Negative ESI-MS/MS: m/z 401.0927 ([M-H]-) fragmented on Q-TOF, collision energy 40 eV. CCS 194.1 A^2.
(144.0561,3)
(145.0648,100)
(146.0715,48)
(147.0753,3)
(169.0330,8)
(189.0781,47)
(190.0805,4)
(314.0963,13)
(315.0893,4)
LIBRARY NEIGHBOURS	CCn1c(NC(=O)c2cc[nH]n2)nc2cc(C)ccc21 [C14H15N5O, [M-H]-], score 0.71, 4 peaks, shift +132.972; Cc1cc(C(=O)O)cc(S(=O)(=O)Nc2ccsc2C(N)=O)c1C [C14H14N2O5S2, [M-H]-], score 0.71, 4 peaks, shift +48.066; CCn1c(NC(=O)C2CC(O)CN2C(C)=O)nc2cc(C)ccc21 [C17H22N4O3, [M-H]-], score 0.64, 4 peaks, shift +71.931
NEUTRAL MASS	402.0998
FORMULA	C18H18N4O5S
PRECURSOR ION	C18H17N4O5S-
FRAGMENTS	189.0781 C9H9N4O-; 169.0330 C8H9O2S-; 144.0561 C8H6N3-
SMILES	Cc1ccc(S(=O)(=O)Nc2cccc(-n3cn[nH]c3=O)c2C)c(C)c1C(=O)O
